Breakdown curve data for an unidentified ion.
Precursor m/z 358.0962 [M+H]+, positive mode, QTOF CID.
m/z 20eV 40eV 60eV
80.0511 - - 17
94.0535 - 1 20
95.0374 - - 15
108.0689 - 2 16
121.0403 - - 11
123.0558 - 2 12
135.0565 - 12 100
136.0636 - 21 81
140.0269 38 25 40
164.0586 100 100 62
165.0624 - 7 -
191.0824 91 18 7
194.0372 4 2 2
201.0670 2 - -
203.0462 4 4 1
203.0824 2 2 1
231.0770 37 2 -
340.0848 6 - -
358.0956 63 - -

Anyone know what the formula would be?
C18H16ClN3O3
Candidate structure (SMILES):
O=C1COc2cc(NC3CCN(c4cccc(Cl)c4)C3=O)ccc2N1
Common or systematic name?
7-{[1-(3-chlorophenyl)-2-oxopyrrolidin-3-yl]amino}-3,4-dihydro-2H-1,4-benzoxazin-3-one
